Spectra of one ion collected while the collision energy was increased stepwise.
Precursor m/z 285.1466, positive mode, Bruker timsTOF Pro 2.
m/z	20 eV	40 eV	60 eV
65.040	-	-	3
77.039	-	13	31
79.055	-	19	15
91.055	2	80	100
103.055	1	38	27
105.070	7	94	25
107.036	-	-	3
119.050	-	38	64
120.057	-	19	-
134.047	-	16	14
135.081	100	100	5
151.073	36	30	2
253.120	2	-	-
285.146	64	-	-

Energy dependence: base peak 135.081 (C9H11O+) at low CE -> 91.055 (C7H7+) at high CE.
adduct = [M+H]+
fragments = 151.073 C5H7N6+, 135.081 C9H11O+, 134.047 C5H4N5+, 119.050 C8H7O+, 105.070 C8H9+, 103.055 C8H7+, 91.055 C7H7+, 79.055 C6H7+
formula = C14H16N6O
smiles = COCc1ccc(CNc2nc(N)nc3nc[nH]c23)cc1
